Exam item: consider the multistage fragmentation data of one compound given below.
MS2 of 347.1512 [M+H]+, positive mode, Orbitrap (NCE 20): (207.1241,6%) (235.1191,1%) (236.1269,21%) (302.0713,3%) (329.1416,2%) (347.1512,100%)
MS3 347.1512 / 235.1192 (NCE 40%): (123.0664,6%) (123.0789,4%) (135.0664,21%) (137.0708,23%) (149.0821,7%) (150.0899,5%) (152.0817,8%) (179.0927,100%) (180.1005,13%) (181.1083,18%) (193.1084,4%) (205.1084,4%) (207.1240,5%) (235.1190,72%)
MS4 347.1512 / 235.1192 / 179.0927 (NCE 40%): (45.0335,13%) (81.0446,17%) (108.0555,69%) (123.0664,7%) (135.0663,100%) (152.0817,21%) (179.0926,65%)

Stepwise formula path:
C17H20FN4O3+, minus C6H5FO gives C11H15N4O2+, minus C3H4O gives C8H11N4O+
Deduce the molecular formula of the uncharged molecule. C17H19FN4O3. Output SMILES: CC(Oc1ccc(F)cc1)C(=O)Nc1cc(N2CCOCC2)ncn1.
